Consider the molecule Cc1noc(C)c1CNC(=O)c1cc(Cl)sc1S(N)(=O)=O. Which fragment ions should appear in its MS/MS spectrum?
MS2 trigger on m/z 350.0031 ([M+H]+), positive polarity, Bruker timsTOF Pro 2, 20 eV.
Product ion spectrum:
#  mass/charge  intensity  Ion
1  98.061  0.83  C5H8NO+
2  110.061  1.00  C6H8NO+
3  223.924  0.43  C5H3ClNO3S2+
4  252.951  0.10  C6H6ClN2O3S2+
5  350.004  0.29  C11H13ClN3O4S2+
Collision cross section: 170.3
